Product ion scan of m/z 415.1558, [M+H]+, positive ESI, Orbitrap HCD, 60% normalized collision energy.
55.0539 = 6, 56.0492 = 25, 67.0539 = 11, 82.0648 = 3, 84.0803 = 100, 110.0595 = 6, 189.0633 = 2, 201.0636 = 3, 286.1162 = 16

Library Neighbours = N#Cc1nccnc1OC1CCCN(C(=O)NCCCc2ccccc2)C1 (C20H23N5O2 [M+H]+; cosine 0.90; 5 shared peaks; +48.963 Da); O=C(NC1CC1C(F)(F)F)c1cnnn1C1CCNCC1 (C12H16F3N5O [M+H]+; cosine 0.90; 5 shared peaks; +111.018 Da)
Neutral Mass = 414.1479
Formula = C19H19F5N4O
Precursor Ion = C19H20F5N4O+
Diagnostic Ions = 84.0803 = tetrahydropyridinium (piperidine type)
Rdbe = 10
Groups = urea; benzene ring; pyridine; piperidine; trifluoromethyl; aryl fluoride
Smiles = O=C(Nc1c(F)cccc1F)N1CCCC(N(C)c2ncccc2C(F)(F)F)C1
